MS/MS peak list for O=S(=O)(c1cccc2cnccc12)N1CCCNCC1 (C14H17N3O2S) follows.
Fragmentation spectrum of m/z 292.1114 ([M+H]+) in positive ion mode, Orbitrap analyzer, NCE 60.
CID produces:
156.0554	10
146.0598	22
129.0571	12	C9H7N+
99.0914	100	C5H11N2+
85.0757	16	C4H9N2+
70.0648	37	C4H8N+
69.0570	11	C4H7N+
68.0492	35	C4H6N+
58.0649	25	C3H8N+
57.0570	9	C3H7N+
56.0492	10	C3H6N+
44.0493	17	C2H6N+
